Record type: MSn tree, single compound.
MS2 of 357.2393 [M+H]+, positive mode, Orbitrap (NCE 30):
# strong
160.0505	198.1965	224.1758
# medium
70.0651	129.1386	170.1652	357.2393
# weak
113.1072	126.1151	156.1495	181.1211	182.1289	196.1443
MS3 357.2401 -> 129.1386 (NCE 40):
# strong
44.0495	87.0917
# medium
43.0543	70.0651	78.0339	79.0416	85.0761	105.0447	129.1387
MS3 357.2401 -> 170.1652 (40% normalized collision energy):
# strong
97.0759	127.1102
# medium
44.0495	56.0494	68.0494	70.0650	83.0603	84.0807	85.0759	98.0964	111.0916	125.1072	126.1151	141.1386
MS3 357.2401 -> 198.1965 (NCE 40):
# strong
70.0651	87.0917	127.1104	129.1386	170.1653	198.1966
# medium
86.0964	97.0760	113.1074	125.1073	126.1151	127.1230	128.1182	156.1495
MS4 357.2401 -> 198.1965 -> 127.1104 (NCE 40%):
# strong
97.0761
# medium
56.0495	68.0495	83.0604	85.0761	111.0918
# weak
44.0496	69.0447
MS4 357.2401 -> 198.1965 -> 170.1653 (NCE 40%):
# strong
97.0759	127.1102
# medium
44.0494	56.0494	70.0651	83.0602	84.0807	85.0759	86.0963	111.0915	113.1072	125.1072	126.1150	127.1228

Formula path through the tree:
C19H29N6O+ -(C12H12N4O)-> C7H17N2+
C19H29N6O+ -(C10H9N3O)-> C9H20N3+
C19H29N6O+ -(C8H5N3O)-> C11H24N3+ -(C5H11)-> C6H13N3+
C19H29N6O+ -(C8H5N3O)-> C11H24N3+ -(C2H4)-> C9H20N3+
{"formula": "C19H28N6O", "smiles": "CC(C)N1CCN(C2CCN(C(=O)Nc3cnn4ccccc34)C2)CC1"}
